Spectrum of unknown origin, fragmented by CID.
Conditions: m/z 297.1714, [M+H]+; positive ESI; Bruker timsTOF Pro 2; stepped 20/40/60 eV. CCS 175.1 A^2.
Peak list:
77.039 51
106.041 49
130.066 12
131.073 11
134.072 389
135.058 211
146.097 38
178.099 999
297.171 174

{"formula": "C17H20N4O", "smiles": "C1CC1c1cc(C(=O)NCCN2CCc3ccccc32)n[nH]1"}
